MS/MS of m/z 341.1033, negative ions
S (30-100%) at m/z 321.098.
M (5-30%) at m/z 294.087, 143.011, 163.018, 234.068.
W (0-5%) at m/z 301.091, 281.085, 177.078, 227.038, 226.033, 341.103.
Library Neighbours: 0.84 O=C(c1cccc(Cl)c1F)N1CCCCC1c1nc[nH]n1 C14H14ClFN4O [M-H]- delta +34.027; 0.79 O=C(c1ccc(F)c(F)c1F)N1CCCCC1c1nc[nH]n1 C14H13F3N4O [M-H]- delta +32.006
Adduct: [M-H]-
Formula: C15H14F4N4O
Fragments: 321.098 C15H12F3N4O-; 301.091 C15H11F2N4O-; 294.087 C14H11F3N3O-; 281.085 C15H10FN4O-; 234.068 C14H8N3O-; 163.018 C7H3F4-; 143.011 C7H2F3-
Smiles: O=C(c1cccc(C(F)(F)F)c1F)N1CCCCC1c1nc[nH]n1
Instrument: Bruker timsTOF Pro 2
Collision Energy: 20/40/60 eV combined
Ccs: 172.8
